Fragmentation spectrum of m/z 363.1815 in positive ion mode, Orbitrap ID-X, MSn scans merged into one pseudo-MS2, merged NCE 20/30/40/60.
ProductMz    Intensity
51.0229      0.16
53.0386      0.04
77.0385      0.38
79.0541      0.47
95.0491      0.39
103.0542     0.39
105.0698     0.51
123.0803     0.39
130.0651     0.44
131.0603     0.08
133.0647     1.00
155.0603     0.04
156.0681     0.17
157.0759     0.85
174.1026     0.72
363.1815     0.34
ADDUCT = [M+H]+
NEUTRAL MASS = 362.1743
CANDIDATE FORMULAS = C21H22N4O2 (-0.1 ppm), C14H22N10S (-2.0 ppm), C10H25ClF2N8O2 (-4.1 ppm), C18H28F2O3S (+4.1 ppm); 33 CHNOPSFCl formulas within 5 ppm
FORMULA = C21H22N4O2
SMILES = Cc1cc(C)cc(C(=O)NCC(=O)NCc2ccccc2-n2ccnc2)c1
